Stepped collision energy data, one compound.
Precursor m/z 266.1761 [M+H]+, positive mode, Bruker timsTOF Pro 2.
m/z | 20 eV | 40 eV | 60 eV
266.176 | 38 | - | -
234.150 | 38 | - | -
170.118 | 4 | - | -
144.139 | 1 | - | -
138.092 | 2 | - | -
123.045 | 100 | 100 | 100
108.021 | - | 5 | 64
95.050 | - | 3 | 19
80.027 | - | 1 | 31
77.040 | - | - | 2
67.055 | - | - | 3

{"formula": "C15H23NO3", "smiles": "CCc1occc1C(=O)N1CCCCC(COC)C1"}
